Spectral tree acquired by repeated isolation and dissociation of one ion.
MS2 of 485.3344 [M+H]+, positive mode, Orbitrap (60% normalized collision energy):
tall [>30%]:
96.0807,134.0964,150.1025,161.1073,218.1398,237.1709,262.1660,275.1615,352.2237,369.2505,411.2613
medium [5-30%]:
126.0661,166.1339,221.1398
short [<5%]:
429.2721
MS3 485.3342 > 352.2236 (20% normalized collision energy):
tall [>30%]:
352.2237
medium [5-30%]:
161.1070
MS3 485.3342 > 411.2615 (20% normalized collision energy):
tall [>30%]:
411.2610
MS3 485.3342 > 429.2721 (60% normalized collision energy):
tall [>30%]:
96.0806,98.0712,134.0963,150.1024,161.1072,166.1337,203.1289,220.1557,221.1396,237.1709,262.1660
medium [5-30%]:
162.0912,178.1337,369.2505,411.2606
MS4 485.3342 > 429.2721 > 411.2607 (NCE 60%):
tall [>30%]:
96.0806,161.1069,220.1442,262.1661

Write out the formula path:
C25H41N8O2+ -(C6H15NO2)-> C19H26N7+
C25H41N8O2+ -(C4H10O)-> C21H31N8O+
C25H41N8O2+ -(C4H8)-> C21H33N8O2+ -(H2O)-> C21H31N8O+
Elemental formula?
C25H40N8O2
Connectivity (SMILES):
CC(=O)NC1CC(NC(C)(C)C)CCC1N1CCC(Nc2ncnc3cc(C(C)(C)C)nn23)C1=O
